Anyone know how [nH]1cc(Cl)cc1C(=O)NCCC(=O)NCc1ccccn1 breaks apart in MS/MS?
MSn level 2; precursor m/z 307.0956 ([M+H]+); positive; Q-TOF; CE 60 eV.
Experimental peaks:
above 30% of base peak: 92.049 [C6H6N+]	127.990 [C5H3ClNO+]
5-30%: 99.995 [C4H3ClN+]	109.076 [C6H9N2+]
below 5%: 65.039	72.984	145.075 [C9H9N2+]
Ion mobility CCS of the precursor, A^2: 170.9
